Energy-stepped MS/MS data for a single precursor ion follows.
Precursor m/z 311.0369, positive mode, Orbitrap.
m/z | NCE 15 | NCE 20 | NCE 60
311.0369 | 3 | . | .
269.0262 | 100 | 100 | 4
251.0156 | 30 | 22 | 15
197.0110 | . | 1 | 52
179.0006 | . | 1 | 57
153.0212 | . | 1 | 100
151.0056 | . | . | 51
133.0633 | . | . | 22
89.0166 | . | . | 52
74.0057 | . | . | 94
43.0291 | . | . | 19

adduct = [M+H]+
fragments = 269.0262 C10H10ClN4OS+; 251.0156 C10H8ClN4S+
formula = C12H11ClN4O2S
smiles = CSc1nc(=O)c(-c2cc(Cl)ccc2NC(C)=O)n[nH]1
